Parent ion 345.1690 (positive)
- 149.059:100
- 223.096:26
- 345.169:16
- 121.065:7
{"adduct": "[M+H]+", "candidate_formulas": "C14H17FN10 (-1.3 ppm), C20H24O5 (-1.9 ppm), C12H26ClFN4O4 (-2.7 ppm); 27 CHNOPSFCl formulas within 5 ppm", "formula": "C20H24O5", "fragments": "223.096 C12H15O4+; 149.059 C9H9O2+; 121.065 C8H9O+", "name": "(2,5-diethoxy-4-methoxyphenyl)(2-ethoxyphenyl)methanone", "smiles": "CCOc1cc(C(=O)c2ccccc2OCC)c(OCC)cc1OC", "instrument": "Orbitrap ID-X", "collision_energy": "NCE 15"}
